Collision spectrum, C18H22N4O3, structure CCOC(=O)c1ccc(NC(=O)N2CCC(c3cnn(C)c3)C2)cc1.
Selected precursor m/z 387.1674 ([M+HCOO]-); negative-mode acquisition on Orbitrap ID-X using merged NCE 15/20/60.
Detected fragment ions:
41.998/98[CNO-]  44.998/95[CHO2-]  92.050/58[C6H6N-]  118.029/36[C7H4NO-]  162.019/38[C8H4NO3-]  164.071/28[C9H10NO2-]  190.050/24[C10H8NO3-]  341.162/1000[C18H21N4O3-]
